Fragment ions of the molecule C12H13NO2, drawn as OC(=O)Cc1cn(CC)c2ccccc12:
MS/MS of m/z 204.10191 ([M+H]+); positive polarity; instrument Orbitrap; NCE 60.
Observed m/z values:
103.05402/116
115.05405/26 "C9H7+"
117.05717/27 "C8H7N+"
128.04944/21 "C9H6N+"
130.06499/999 "C9H8N+"
143.07285/250 "C10H9N+"
158.09631/251 "C11H12N+"
